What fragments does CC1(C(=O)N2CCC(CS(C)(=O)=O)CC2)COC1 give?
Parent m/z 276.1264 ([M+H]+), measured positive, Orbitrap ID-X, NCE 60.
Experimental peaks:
41.0384 / 31 <C3H5+>
55.0540 / 59 <C4H7+>
57.0332 / 56 <C3H5O+>
67.0540 / 36 <C5H7+>
69.0332 / 36 <C4H5O+>
79.0539 / 76 <C6H7+>
81.0002 / 30 <CH5O2S+>
81.0696 / 100 <C6H9+>
82.0648 / 96 <C5H8N+>
96.0805 / 43 <C6H10N+>
98.0962 / 55 <C6H12N+>
166.1227 / 47 <C10H16NO+>
